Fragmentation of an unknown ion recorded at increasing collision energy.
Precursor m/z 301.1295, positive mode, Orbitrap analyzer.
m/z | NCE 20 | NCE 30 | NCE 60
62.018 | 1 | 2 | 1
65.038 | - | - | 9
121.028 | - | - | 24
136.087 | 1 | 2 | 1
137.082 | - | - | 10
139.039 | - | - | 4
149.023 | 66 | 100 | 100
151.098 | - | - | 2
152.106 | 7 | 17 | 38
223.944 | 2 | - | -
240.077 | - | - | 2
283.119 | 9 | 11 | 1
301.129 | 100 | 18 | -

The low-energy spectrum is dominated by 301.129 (C15H17N4O3+), the high-energy spectrum by 149.023 (C8H5O3+).
1. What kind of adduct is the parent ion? [M+H]+
2. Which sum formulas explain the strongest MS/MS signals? 283.119 C15H15N4O2+; 152.106 C7H12N4+; 149.023 C8H5O3+; 137.082 C6H9N4+; 121.028 C7H5O2+
3. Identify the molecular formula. C15H16N4O3
4. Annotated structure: CN(C)c1nccc(CNC(=O)c2ccc3c(c2)OCO3)n1
